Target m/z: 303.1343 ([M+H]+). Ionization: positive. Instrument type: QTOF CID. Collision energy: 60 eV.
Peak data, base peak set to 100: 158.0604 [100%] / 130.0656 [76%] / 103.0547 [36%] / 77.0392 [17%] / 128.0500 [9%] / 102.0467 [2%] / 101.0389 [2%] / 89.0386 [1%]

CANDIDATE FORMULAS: C16H18N2O4 (+1.2 ppm), C13H19FN2O5 (-2.6 ppm), C14H23FN2S2 (-5.4 ppm), C7H17F3N8S (+7.0 ppm); 41 CHNOPSFCl formulas within 10 ppm
FORMULA: C16H18N2O4
FRAGMENTS: 158.0604 C10H8NO+, 130.0656 C9H8N+, 128.0500 C9H6N+, 77.0392 C6H5+
DIAGNOSTIC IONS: 130.0656 = indolylmethyl (quinolinium); 77.0392 = phenyl
NAME: 2-[4-(1-methyl-1H-indole-3-carbonyl)morpholin-3-yl]acetic acid
SMILES: Cn1cc(C(=O)N2CCOCC2CC(=O)O)c2ccccc21
